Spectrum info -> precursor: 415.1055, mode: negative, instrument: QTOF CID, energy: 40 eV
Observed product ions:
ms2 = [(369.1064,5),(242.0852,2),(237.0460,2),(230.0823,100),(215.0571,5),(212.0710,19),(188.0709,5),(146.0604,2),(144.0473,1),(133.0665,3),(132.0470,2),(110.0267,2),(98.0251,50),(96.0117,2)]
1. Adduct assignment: [M+HCOO]-
2. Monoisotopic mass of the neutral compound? 370.1084
3. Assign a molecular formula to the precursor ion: C21H20ClN2O5-
4. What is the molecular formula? C20H19ClN2O3
5. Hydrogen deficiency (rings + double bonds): 12
6. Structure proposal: O=C(C1CC(=O)N(c2ccccc2Cl)C1)N1CCc2c(O)cccc2C1
